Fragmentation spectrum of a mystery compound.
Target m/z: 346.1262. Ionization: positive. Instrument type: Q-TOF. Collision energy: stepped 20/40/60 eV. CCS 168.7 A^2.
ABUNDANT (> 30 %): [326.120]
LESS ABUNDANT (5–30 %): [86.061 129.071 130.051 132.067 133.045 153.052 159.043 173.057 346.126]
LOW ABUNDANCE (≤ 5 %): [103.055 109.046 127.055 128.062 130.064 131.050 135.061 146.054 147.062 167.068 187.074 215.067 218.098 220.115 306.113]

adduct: [M+H]+
formula: C16H18F3NO4
smiles: c1ccc(C(F)(F)F)c(C(C)CC(=O)N2CCOC(C(=O)O)C2)c1
